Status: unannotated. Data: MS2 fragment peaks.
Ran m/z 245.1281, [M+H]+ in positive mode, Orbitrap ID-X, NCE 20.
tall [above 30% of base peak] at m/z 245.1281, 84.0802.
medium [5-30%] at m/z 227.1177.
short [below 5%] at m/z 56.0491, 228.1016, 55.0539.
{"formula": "C14H16N2O2", "smiles": "O=C(O)c1ccc2[nH]cc(C3CCNCC3)c2c1"}
